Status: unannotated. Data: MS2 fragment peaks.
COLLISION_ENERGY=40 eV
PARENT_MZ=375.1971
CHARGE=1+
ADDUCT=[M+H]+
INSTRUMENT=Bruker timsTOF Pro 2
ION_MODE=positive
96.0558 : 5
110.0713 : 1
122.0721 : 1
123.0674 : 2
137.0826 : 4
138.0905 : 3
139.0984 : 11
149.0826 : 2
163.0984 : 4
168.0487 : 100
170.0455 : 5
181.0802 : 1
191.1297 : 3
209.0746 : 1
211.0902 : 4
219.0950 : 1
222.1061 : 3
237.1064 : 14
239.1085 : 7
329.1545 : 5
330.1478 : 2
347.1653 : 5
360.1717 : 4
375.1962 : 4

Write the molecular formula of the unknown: C18H26N6OS
Structure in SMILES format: CN(Cc1nccc(N)n1)C1CCN(C(=O)c2csc(C(C)(C)C)n2)C1
